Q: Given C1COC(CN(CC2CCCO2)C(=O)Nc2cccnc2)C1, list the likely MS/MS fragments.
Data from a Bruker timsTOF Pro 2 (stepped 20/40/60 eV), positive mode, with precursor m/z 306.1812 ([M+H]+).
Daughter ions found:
Faint (0-5%) at m/z 78.0341 93.0451 102.0914 184.1342 212.1286.
Moderate (5-30%) at m/z 85.0649.
Intense (30-100%) at m/z 121.0402 186.1498 306.1822.
CCS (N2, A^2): 175.9
